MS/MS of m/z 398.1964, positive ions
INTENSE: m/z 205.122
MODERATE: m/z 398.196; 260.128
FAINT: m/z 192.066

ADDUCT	[M+H]+
FORMULA	C23H27NO5
FRAGMENTS	260.128 C15H18NO3+; 205.122 C13H17O2+
NAME	ethyl 4-({[1-(3,4-dimethoxyphenyl)cyclopentyl]carbonyl}amino)benzoate
SMILES	CCOC(=O)c1ccc(NC(=O)C2(c3ccc(OC)c(OC)c3)CCCC2)cc1
INSTRUMENT	Orbitrap ID-X
COLLISION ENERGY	NCE 20
